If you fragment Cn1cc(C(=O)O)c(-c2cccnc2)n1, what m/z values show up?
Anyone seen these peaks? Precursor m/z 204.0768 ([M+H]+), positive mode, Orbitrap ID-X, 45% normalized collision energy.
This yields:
96.044 / 9%; 103.054 / 9%; 105.045 / 18%; 117.057 / 55%; 130.065 / 25%; 131.060 / 6%; 158.071 / 7%; 159.055 / 6%; 160.087 / 37%; 186.066 / 100%; 204.077 / 80%
